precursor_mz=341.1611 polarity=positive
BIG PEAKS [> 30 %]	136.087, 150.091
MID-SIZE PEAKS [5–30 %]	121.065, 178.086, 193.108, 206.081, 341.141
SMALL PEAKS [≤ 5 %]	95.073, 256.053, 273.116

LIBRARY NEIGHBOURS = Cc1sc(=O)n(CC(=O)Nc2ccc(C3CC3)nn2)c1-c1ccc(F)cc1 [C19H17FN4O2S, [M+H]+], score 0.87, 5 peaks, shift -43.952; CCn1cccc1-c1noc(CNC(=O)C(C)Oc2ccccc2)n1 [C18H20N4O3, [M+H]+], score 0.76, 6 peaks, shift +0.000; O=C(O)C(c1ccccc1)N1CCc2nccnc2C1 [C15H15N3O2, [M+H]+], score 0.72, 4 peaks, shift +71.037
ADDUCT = [M+H]+
CANDIDATE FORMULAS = C18H20N4O3 (+0.8 ppm), C13H23F3N4OS (-1.9 ppm), C18H28O2S2 (+2.2 ppm), C15H27ClF2N2S (-3.9 ppm); 25 CHNOPSFCl formulas within 5 ppm
FORMULA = C18H20N4O3
FRAGMENTS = 193.108 C9H13N4O+, 178.086 C10H12NO2+, 150.091 C9H12NO+, 136.087 C7H10N3+, 121.065 C8H9O+
NAME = N-((3-(1-ethyl-1H-pyrrol-2-yl)-1,2,4-oxadiazol-5-yl)methyl)-2-(4-methoxyphenyl)acetamide
SMILES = C(C)n1cccc1-c1noc(CNC(=O)Cc2ccc(OC)cc2)n1
INSTRUMENT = Orbitrap ID-X
COLLISION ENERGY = NCE 20%
